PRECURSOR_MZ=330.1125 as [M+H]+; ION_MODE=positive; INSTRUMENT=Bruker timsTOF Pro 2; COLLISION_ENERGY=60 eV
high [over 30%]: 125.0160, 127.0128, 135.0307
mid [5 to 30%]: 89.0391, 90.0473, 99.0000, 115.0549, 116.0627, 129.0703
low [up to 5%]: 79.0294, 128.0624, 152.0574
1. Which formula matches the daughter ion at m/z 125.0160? C7H6Cl+
2. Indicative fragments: 125.0160 = chlorobenzyl
3. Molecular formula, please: C16H16ClN5O
4. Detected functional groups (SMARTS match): benzene ring, pyrazole, pyrimidine, aryl chloride
5. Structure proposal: O=c1nc(NCC2(c3cccc(Cl)c3)CCC2)[nH]c2[nH]ncc12
